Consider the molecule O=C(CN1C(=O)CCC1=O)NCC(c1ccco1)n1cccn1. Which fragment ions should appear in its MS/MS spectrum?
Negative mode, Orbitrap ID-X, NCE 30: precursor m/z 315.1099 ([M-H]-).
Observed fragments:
(155.045, 98)
(137.035, 60)
(111.056, 8)
(98.024, 10)
(67.030, 100)
(41.998, 23)
